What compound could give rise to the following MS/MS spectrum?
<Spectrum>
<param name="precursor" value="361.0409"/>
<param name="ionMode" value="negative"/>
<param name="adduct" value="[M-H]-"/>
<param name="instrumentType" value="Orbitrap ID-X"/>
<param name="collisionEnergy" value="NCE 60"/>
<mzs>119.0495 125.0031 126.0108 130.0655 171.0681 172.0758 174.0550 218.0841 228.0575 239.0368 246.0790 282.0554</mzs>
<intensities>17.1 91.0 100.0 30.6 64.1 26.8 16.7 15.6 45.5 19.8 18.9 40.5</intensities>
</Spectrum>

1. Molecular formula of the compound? C17H15ClN2O3S
2. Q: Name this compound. N-(4-CHLOROPHENYL)-4-(3,5-DIMETHYL-1,2-OXAZOL-4-YL)BENZENE-1-SULFONAMIDE
3. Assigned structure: Cc1noc(C)c1-c1ccc(S(=O)(=O)Nc2ccc(Cl)cc2)cc1
